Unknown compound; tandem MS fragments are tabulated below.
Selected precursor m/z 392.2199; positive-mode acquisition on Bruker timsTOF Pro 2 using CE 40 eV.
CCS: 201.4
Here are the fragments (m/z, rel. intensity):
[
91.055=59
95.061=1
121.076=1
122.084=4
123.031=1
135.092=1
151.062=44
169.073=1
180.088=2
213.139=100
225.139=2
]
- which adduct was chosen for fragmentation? [M+H]+
- Monoisotopic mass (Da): 391.2121
- formula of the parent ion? C21H26N7O+
- Main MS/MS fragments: 213.139 C14H17N2+; 151.062 C6H7N4O+; 91.055 C7H7+
- Annotate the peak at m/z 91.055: C7H7+
- The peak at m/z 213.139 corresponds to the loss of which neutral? C7H9N5O
- Is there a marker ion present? 91.055 = benzyl/tropylium
- Formula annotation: C21H25N7O
- What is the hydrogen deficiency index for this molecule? 13
- Substructures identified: amide, benzene ring, imidazole
- Identify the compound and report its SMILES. CC1(C)CN(C(=O)c2nc3n(n2)CCCN3)C1c1nccn1Cc1ccccc1
